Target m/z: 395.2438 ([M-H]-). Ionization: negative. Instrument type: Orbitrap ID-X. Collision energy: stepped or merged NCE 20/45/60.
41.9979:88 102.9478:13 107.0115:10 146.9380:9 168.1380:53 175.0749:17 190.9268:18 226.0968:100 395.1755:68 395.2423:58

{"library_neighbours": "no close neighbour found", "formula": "C23H32N4O2", "precursor_ion": "C23H31N4O2-", "fragments": "226.0968 C13H12N3O-, 107.0115 C4HN3O-, 41.9979 CNO-", "smiles": "CC(C)C1CCC(C(=O)NC(Cc2ccccc2)C(=O)Nc2cnn(C)c2)CC1"}
